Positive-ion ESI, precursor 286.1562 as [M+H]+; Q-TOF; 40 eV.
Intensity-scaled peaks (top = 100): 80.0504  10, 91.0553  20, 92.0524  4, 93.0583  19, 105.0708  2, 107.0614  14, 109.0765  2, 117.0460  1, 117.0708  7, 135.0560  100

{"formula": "C16H19N3O2", "smiles": "O=C(NCc1ccncc1)NC(CO)Cc1ccccc1"}
